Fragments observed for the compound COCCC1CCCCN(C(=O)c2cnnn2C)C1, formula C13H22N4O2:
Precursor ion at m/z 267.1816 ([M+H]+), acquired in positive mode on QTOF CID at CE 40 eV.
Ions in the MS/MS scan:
79.055, 32 <C6H7+>
81.070, 35 <C6H9+>
82.065, 15 <C5H8N+>
84.081, 22 <C5H10N+>
95.086, 24 <C7H11+>
96.081, 21 <C6H10N+>
107.086, 13 <C8H11+>
109.102, 21 <C8H13+>
110.035, 14 <C4H4N3O+>
110.097, 36 <C7H12N+>
124.112, 100 <C8H14N+>
152.107, 44 <C9H14NO+>
